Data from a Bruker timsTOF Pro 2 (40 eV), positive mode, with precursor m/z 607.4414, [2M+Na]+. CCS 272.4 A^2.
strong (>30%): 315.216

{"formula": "C16H28N4O", "precursor_ion": "C32H56N8NaO2+", "fragments": "315.216 C16H28N4NaO+", "rdbe": "5"}
